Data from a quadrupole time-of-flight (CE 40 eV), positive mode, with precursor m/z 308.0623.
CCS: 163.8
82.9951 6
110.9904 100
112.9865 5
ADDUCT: [M+H]+
CANDIDATE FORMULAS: C14H14ClN3OS (+1.3 ppm), C11H14FNO6S (+7.9 ppm), C14H11ClFN3O2 (+8.6 ppm), C10H18N3O2PS2 (-9.1 ppm); 65 CHNOPSFCl formulas within 10 ppm
FORMULA: C14H14ClN3OS
FRAGMENTS: 110.9904 C5H3OS+, 82.9951 C4H3S+
SMILES: O=C(c1ccsc1)N1CCN(c2ccc(Cl)cn2)CC1
